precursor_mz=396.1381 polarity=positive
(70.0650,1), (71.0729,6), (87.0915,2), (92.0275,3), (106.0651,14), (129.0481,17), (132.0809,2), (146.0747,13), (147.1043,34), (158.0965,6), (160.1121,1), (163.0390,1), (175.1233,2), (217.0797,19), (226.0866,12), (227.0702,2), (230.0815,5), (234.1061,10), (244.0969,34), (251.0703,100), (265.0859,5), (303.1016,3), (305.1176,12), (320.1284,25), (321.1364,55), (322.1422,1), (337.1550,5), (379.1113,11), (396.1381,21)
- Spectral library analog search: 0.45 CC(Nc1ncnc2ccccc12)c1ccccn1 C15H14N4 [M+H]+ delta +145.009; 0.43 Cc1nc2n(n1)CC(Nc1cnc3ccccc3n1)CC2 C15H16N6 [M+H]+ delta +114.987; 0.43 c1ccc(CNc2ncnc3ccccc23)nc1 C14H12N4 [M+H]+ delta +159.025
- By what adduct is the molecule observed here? [M+H]+
- Theoretical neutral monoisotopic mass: 395.1304
- Give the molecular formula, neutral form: C21H21N3O3S
- What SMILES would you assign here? CCC(CC(c1ccccc1)c1c(O)c2ccccc2oc1=O)=NNC(N)=S
- What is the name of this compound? 3-{3-[(aminocarbothioyl)hydrazono]-1-phenylpentyl}-4-hydroxy-2H-chromen-2-one
- Instrument: Orbitrap ID-X
- CE: NCE 20%
